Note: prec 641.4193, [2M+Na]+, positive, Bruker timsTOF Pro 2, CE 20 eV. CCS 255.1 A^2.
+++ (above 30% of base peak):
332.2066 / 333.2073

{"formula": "C15H27N5O2", "fragments": "332.2066 C15H27N5NaO2+"}
